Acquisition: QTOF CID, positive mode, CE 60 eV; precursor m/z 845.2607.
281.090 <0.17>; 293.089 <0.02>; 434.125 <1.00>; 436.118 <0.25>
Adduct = [2M+Na]+
Formula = C22H22ClN3O3
Precursor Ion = C44H44Cl2N6NaO6+
Fragments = 281.090 C14H14N2NaO3+
Groups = amide, lactam, benzene ring, aryl chloride
Smiles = O=C(Nc1ccccc1N1CCCC1=O)C1CC(=O)N(Cc2ccccc2Cl)C1
